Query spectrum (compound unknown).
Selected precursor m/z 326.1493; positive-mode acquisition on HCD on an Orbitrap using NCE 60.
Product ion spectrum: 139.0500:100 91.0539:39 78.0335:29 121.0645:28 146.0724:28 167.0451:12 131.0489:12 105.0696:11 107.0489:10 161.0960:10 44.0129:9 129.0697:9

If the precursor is [M+H]+, then M = 326.1493 - 1.0073 = 325.1420 Da.
Candidates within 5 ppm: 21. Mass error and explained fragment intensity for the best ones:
C13H20ClN7O +0.7 ppm, 96%
C12H20N7O2P +1.3 ppm, 96%
C18H19N3O3 -1.9 ppm, 100%
C11H16FN9O2 +2.8 ppm, 96%
Final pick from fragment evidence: C18H19N3O3, at -1.9 ppm, RDBE 11.
Major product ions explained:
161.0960 C11H13O+, loss of C7H7N3O2
146.0724 C10H10O+, loss of C8H10N3O2
131.0489 C9H7O+, loss of C9H13N3O2
121.0645 C8H9O+, loss of C10H11N3O2
107.0489 C7H7O+, loss of C11H13N3O2
105.0696 C8H9+, loss of C10H11N3O3
91.0539 C7H7+, loss of C11H13N3O3; benzyl/tropylium
78.0335 C5H4N+, loss of C13H16N2O3
44.0129 CH2NO+, loss of C17H18N2O2
Cleavage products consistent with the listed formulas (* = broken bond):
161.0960 *CCC(C*)c1ccc(OC)cc1
121.0645 *C(*)c1ccc(OC)cc1
107.0489 *c1ccc(OC)cc1
78.0335 *c1ccc(*)nc1
In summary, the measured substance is COc1ccc(C2CCN(C(=O)c3ccc(C(N)=O)cn3)C2)cc1, of composition C18H19N3O3.
